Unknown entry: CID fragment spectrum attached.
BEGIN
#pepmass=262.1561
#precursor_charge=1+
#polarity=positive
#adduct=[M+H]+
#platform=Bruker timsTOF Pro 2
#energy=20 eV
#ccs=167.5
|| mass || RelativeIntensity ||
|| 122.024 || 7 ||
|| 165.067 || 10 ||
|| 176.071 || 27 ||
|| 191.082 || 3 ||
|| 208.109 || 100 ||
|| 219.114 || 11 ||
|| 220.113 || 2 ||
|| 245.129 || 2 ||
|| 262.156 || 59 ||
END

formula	C14H19N3O2
smiles	O=C(c1ccnc(OC2CCC2)c1)N1CCNCC1
